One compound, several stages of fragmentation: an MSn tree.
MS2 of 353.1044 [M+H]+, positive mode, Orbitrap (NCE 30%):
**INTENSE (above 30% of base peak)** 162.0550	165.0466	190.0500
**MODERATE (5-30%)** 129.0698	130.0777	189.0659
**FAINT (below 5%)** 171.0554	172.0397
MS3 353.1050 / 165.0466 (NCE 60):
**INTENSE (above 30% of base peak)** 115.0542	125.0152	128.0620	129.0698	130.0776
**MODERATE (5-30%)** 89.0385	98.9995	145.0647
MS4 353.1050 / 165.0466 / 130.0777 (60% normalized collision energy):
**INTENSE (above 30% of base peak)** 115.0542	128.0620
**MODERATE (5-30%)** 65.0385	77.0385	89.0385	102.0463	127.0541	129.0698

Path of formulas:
C20H18ClN2O2+, minus C10H8N2O2 gives C10H10Cl+, minus Cl gives C10H10+
Question: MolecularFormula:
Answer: C20H17ClN2O2
Question: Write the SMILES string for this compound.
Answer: O=C(NC1CC(c2cccc(Cl)c2)C1)c1cc2ccccc2c(=O)[nH]1
